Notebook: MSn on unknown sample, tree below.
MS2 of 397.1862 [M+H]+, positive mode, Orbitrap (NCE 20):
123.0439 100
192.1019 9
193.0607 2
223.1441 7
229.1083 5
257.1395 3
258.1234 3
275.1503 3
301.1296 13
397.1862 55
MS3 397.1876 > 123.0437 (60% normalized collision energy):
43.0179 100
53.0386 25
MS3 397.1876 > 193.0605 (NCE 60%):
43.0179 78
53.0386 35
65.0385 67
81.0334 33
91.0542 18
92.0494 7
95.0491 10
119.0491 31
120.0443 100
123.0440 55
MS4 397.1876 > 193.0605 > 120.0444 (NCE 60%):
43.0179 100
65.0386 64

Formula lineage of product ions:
C21H25N4O4+ -(C14H18N4O2)-> C7H7O2+
Formula	C21H24N4O4
Name	N-[1-(2,5-dimethylfuran-3-carbonyl)pyrrolidin-3-yl]-N-methyl-3-(5-methylfuran-2-yl)-1H-pyrazole-5-carboxamide
Smiles	Cc1ccc(-c2cc(C(=O)N(C)C3CCN(C(=O)c4cc(C)oc4C)C3)[nH]n2)o1
